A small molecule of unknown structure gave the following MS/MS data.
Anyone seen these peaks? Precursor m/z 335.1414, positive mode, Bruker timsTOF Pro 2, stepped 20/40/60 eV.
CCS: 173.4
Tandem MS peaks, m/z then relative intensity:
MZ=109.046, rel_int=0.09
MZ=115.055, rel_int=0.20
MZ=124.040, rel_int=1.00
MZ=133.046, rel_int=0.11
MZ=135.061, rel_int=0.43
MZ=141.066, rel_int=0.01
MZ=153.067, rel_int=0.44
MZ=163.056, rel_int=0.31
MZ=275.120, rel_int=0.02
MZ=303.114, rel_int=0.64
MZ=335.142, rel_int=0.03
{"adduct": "[M+H]+", "neutral_mass": "334.1329", "precursor_ion": "C17H20FN2O4+", "fragments": "303.114 C16H16FN2O3+; 163.056 C10H8FO+; 135.061 C9H8F+", "neutral_losses": "CH4O (methanol) to 303.114", "diagnostic_ions": "109.046 = fluorobenzyl", "formula": "C17H19FN2O4", "rdbe": "9", "groups": "ester; amide; methoxy; benzene ring; aryl fluoride", "smiles": "C(=O)(NCC(Cc1ccccc1F)C(=O)OC)c1ncoc1CC"}
